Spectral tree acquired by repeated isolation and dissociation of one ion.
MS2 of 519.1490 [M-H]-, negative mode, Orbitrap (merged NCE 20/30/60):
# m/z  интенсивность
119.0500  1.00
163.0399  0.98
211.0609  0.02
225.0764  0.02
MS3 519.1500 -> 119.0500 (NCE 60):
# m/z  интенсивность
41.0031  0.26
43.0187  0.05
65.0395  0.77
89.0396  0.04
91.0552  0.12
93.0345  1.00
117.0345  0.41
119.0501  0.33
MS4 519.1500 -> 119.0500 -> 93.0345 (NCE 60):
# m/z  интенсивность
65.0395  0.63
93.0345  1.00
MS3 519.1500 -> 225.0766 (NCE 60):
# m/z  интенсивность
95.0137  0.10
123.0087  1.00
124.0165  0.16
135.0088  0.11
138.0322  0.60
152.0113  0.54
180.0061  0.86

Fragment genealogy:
C25H27O12- -(C17H20O11)-> C8H7O- -(C2H2)-> C6H5O-
C25H27O12- -(C14H14O7)-> C11H13O5-
State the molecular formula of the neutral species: C25H28O12. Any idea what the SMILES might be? COc1cc(C(=O)OCC2OC(Oc3ccccc3C=CC(=O)O)C(O)C(O)C2O)cc(OC)c1OC.
